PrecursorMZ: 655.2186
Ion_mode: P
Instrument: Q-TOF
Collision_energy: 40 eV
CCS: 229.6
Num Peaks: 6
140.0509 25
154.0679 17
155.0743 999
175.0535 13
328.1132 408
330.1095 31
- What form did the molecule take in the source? [2M+H]+
- What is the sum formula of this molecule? C14H18FN3O3S
- Assign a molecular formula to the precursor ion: C28H37F2N6O6S2+
- Give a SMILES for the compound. O=S(=O)(c1cn(C(C)C)cn1)N(C)c1ccc(F)cc1OC
